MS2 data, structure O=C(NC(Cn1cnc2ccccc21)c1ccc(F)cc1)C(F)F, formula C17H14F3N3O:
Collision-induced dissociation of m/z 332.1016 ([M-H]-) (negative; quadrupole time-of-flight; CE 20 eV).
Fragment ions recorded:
strong (>30%): 117.0462 332.1021
medium (5-30%): 214.0490
CCS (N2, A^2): 171.9
